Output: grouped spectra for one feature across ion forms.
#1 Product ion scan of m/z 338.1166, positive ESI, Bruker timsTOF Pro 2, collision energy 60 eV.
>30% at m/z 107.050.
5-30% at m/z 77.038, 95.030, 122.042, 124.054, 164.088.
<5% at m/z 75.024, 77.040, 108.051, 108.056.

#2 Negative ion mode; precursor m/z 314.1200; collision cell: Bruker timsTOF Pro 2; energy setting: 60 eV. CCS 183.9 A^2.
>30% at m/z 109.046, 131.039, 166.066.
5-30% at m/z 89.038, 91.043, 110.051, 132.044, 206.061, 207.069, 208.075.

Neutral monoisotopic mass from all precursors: 315.1274 from 338.1166 as [M+Na]+; 315.1273 from 314.1200 as [M-H]-.
Formula	C18H18FNO3
Fragments	from the [M+Na]+ precursor, 122.042 C7H5FN+, 107.050 C7H7O+, 95.030 C6H4F+, 77.038 C6H5+
Smiles	CC(C)OC(=O)c1ccc(NC(=O)Cc2ccccc2F)cc1
Name	propan-2-yl 4-[2-(2-fluorophenyl)acetamido]benzoate
